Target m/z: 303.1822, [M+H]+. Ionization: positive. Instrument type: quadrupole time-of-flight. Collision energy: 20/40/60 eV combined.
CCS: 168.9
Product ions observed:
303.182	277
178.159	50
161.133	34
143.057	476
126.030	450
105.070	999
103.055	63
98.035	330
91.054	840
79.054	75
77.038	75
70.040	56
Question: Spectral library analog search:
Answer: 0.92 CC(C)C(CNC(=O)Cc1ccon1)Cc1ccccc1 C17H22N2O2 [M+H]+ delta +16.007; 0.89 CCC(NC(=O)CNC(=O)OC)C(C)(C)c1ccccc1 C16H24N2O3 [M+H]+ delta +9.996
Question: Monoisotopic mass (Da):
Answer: 302.1743
Question: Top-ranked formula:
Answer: C16H22N4O2
Question: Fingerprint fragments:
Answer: 91.054 = benzyl/tropylium, 77.038 = phenyl
Question: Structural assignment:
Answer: CC(C)(C)C(Cc1ccccc1)NC(=O)Cn1cn[nH]c1=O
